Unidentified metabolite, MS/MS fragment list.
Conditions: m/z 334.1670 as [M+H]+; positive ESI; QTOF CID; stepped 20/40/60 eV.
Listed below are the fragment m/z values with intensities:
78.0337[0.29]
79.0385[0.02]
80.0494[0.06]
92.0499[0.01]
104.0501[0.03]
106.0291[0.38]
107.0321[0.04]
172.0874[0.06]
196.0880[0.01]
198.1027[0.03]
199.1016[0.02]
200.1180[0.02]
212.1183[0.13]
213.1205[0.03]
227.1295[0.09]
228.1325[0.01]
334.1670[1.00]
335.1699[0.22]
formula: C19H19N5O
smiles: O=C(c1ccncc1)N1CCCC(c2nc(-c3ccccc3)n[nH]2)C1
name: 4-[3-(3-phenyl-1H-1,2,4-triazol-5-yl)piperidine-1-carbonyl]pyridine
